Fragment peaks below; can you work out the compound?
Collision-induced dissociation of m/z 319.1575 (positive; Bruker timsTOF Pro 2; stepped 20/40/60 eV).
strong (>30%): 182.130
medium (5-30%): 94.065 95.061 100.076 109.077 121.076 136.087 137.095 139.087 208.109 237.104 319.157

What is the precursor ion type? [M+H]+
Ion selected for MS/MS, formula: C16H20FN4O2+
Deduce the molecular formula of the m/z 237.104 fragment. C12H14FN2O2+
Q: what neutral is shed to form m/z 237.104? C4H6N2
Identify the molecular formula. C16H19FN4O2
Can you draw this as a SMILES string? Cn1cc(C2(C)CN(C(=O)Nc3ccccc3F)CCO2)cn1
